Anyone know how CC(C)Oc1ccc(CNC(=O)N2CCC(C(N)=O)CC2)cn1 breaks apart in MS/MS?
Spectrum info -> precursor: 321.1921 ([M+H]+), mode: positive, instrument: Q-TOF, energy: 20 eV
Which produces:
96.0445,3
108.0449,34
112.0762,7
150.0916,31
155.0818,40
172.1084,100
279.1455,11
321.1927,34
Collision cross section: 173.0
